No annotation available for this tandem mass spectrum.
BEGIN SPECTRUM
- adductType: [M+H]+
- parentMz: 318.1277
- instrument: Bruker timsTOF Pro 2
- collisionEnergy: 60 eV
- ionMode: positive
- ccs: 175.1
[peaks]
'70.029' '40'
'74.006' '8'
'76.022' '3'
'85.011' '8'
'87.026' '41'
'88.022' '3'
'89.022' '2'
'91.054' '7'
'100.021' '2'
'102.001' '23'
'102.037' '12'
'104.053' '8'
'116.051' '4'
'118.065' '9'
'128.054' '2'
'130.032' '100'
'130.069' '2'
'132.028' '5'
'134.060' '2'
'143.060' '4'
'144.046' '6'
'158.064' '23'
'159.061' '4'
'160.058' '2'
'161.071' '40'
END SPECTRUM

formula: C16H19N3O2S
smiles: c1cc(C)c2ncn(CCC(=O)N3CCSCC3)c(=O)c2c1
